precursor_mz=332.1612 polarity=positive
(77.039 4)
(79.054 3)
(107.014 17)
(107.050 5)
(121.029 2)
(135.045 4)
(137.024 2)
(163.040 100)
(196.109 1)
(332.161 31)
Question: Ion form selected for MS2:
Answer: [M+H]+
Question: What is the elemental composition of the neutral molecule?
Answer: C17H21N3O4
Question: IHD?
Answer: 9
Question: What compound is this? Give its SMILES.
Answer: O=C(c1cccc2c1OCCO2)N1CCCC(N2CCNC2=O)C1
Question: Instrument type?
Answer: Bruker timsTOF Pro 2
Question: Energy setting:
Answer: 20/40/60 eV combined
Question: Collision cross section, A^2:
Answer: 173.2
